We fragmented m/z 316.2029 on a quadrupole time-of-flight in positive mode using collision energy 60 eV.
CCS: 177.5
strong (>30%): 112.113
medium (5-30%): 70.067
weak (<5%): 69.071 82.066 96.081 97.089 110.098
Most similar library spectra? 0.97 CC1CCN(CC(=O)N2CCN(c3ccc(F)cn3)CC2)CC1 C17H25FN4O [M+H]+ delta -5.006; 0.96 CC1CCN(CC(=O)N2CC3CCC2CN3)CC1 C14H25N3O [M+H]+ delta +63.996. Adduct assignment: [M+H]+. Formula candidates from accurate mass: C16H30NO3P (-2.2 ppm), C18H25N3O2 (+3.0 ppm), C12H27F2N3O4 (-4.2 ppm), C15H29ClF3N (+5.0 ppm), C13H25F4N3O (+7.1 ppm); 19 CHNOPSFCl formulas within 10 ppm. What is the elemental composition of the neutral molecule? C18H25N3O2. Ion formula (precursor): C18H26N3O2+. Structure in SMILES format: CC1CCN(CC(=O)Nc2cccc(N3CCCC3=O)c2)CC1.
